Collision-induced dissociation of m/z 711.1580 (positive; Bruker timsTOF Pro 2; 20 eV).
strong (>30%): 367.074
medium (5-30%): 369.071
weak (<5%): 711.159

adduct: [2M+Na]+
formula: C17H14ClFN4O
